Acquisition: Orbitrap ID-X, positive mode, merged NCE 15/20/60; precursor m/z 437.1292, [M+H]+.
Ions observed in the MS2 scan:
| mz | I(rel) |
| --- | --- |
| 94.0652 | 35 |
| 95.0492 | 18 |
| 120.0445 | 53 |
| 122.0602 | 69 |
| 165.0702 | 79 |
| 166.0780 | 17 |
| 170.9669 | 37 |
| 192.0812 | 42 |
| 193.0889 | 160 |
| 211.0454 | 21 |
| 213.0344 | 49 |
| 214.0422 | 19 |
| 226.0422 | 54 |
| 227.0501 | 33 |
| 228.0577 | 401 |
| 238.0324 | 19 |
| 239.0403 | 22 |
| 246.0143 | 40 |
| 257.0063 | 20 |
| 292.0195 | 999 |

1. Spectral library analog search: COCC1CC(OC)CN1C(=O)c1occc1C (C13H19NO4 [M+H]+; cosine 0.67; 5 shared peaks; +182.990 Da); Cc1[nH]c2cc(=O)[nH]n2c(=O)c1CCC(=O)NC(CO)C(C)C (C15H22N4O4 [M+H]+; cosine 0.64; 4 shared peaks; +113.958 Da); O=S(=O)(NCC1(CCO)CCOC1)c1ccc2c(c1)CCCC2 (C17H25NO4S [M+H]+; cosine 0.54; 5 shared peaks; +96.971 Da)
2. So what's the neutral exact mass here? 436.1224
3. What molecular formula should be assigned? C21H25ClN2O4S
4. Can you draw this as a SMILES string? CN1c2ccccc2C(NCCCCCCC(=O)O)c2ccc(Cl)cc2S1(=O)=O
5. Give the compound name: Tianeptine
